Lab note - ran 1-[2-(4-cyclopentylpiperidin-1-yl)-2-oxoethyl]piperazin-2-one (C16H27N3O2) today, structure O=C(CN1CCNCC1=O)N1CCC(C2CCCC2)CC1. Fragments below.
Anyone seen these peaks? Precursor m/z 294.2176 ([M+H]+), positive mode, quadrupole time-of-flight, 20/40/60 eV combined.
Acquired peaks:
85.0762/0.932
113.0711/0.264
141.0661/1.000
154.1594/0.553
294.2176/0.048
